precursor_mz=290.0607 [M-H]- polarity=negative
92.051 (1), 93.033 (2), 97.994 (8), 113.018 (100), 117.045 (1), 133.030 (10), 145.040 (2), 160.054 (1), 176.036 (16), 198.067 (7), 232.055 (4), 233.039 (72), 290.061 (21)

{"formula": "C13H13N3O3S", "fragments": "233.039 C11H9N2O2S-, 232.055 C11H10N3OS-, 176.036 C9H6NO3-, 133.030 C8H5O2-, 113.018 C4H5N2S-, 97.994 C3H2N2S-", "smiles": "Cc1csc(NC(=O)c2ccccc2OCC(N)=O)n1", "name": "2-(carbamoylmethoxy)-N-(4-methyl-1,3-thiazol-2-yl)benzamide", "instrument": "Bruker timsTOF Pro 2", "collision_energy": "stepped 20/40/60 eV", "ccs": "163.9"}
